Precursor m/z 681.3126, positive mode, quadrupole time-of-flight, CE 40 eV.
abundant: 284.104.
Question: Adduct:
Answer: [2M+H]+
Question: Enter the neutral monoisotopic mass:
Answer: 340.1535
Question: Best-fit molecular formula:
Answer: C18H20N4O3
Question: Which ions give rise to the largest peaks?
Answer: 284.104 C15H14N3O3+
Question: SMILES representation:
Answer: COc1ccc(NC(=O)c2cc(C3CC3)[nH]n2)c(C(=O)NC2CC2)c1
